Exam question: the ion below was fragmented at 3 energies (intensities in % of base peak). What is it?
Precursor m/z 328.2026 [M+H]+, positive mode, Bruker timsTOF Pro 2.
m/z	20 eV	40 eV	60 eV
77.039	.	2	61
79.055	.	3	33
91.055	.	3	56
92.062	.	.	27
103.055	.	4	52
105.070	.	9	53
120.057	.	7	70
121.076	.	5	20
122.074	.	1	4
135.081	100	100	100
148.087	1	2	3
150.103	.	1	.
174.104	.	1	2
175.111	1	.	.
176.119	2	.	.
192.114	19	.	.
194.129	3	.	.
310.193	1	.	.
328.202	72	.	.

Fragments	192.114 C10H14N3O+; 135.081 C9H11O+; 121.076 C7H9N2+; 120.057 C6H6N3+; 105.070 C8H9+; 103.055 C8H7+; 92.062 C7H8+; 91.055 C7H7+
Formula	C19H25N3O2
Smiles	COc1cc(CNc2cccnc2N2CCC(O)CC2)ccc1C
Name	1-(3-{[(3-methoxy-4-methylphenyl)methyl]amino}pyridin-2-yl)piperidin-4-ol
